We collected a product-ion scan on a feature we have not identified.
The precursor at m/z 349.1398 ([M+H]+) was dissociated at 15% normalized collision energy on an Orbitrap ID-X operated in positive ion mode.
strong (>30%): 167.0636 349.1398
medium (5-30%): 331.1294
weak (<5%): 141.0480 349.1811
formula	C18H24N2OS2
smiles	Cc1cc(C)nc(SCC[S+]([O-])c2ccc(C(C)(C)C)cc2)n1
